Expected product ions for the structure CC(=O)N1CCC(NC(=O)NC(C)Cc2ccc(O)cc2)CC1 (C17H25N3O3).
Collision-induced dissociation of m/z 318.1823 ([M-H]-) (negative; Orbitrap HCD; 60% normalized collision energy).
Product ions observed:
41.998;100 "CNO-",58.029;7 "C2H4NO-",59.025;3 "CH3N2O-",106.042;42,107.049;3,108.021;2,125.072;3 "C6H9N2O-",132.058;4,133.065;47 "C9H9O-",150.092;50 "C9H12NO-"
